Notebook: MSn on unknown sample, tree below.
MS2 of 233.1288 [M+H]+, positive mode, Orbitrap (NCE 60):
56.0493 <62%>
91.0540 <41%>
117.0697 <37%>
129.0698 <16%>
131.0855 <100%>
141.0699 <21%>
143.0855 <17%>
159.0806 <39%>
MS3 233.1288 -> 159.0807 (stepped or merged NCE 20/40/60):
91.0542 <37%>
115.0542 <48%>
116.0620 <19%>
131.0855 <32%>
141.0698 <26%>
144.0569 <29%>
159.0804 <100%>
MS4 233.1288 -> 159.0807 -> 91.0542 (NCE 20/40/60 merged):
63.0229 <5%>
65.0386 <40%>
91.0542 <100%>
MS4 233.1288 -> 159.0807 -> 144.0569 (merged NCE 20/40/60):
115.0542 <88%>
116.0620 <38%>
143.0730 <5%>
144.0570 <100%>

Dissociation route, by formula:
C13H17N2O2+ -(C2H6N2O)-> C11H11O+ -(C4H4O)-> C7H7+
C13H17N2O2+ -(C2H6N2O)-> C11H11O+ -(CH3)-> C10H8O+
Formula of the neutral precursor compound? C13H16N2O2. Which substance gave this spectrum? E1R. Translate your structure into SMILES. CC1C(c2ccccc2)CC(=O)N1CC(N)=O.
